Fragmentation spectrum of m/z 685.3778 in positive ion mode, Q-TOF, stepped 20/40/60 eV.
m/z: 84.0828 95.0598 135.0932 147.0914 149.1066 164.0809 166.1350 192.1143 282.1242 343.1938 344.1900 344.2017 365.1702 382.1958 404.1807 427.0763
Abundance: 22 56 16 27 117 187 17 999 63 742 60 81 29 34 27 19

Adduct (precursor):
[2M+H]+
Write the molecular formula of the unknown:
C19H23FN4O
For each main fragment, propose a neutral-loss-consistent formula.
164.0809 C8H10N3O+; 149.1066 C9H13N2+; 95.0598 C5H7N2+
Tentative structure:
Cc1n[nH]cc1C1CCN(C(=O)NC2CC2c2cccc(F)c2)CC1
